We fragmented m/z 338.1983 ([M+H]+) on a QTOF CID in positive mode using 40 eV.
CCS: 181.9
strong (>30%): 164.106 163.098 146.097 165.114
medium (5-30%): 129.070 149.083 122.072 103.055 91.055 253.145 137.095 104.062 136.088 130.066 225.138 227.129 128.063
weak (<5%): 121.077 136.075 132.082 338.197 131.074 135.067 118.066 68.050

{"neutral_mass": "337.1903", "precursor_ion": "C19H24N5O+", "fragments": "165.114 C8H13N4+; 163.098 C8H11N4+; 149.083 C7H9N4+; 146.097 C10H12N+; 129.070 C10H9+", "diagnostic_ions": "91.055 = benzyl/tropylium", "formula": "C19H23N5O", "rdbe": "11", "groups": "amide; tertiary amine; benzene ring", "name": "N-cyclopropyl-2-{3-cyclopropyl-5H,6H,7H,8H-[1,2,4]triazolo[4,3-a]pyrazin-7-yl}-2-phenylacetamide", "smiles": "O=C(NC1CC1)C(c1ccccc1)N1CCn2c(nnc2C2CC2)C1"}
